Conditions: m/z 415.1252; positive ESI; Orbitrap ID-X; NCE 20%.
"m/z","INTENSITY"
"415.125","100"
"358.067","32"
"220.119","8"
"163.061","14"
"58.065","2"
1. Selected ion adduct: [M+H]+
2. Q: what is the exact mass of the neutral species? 414.1183
3. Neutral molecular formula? C17H18ClF3N6O
4. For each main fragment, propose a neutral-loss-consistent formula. 358.067 C14H12ClF3N5O+, 220.119 C10H14N5O+, 163.061 C7H7N4O+
5. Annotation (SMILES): c1(Cl)ccc(NC(=O)Nc2cnc(N3CCN(C)CC3)nc2)cc1C(F)(F)F
